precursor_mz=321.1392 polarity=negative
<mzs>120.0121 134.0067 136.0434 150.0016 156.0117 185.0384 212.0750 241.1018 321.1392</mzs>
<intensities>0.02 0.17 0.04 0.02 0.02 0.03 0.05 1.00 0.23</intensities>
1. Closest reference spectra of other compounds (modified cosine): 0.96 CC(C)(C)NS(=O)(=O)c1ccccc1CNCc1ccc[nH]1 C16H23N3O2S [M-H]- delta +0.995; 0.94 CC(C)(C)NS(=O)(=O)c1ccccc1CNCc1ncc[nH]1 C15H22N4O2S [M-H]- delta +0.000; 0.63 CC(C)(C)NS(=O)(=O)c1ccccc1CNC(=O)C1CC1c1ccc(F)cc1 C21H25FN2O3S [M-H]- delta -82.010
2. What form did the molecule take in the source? [M-H]-
3. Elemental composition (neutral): C15H22N4O2S
4. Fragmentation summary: 241.1018 C11H17N2O2S-; 212.0750 C10H14NO2S-; 136.0434 C4H10NO2S-; 134.0067 C7H4NS-
5. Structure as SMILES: CC(C)(C)NS(=O)(=O)c1ccccc1CNCc1cc[nH]n1
6. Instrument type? Bruker timsTOF Pro 2
7. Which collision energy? 20/40/60 eV combined
8. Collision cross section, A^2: 180.2
